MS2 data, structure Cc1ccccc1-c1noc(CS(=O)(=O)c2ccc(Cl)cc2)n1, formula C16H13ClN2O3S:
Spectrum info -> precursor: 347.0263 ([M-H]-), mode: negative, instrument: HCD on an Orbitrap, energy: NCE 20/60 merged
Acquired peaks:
111.0001,21% C6H4Cl-
126.9949,7%
174.9618,46% C6H4ClO2S-
347.0261,100% C16H12ClN2O3S-
